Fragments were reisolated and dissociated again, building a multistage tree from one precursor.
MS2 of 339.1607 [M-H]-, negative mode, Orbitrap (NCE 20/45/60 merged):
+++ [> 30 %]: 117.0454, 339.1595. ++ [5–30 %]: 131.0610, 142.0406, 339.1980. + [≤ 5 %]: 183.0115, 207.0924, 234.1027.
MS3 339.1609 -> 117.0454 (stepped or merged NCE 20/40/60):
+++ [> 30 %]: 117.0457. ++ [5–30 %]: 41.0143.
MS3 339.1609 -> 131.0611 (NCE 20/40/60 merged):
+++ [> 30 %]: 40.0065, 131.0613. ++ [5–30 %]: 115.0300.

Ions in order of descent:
C22H19N4- -(C14H12N2)-> C8H7N2-
{"formula": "C22H20N4", "class": "Benzodiazines", "name": "DBeQ", "smiles": "c1ccc(CNc2nc(NCc3ccccc3)c3ccccc3n2)cc1"}
